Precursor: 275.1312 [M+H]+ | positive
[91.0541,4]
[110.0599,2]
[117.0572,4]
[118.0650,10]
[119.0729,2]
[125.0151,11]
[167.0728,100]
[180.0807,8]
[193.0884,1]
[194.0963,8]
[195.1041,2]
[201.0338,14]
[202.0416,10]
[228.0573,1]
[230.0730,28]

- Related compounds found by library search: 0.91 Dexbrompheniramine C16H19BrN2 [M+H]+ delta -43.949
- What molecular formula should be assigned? C16H19ClN2
- Give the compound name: Dexchlorpheniramine
- Proposed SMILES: CN(C)CCC(c1ccc(Cl)cc1)c1ccccn1
- Which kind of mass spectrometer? Orbitrap ID-X
- Collision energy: NCE 60
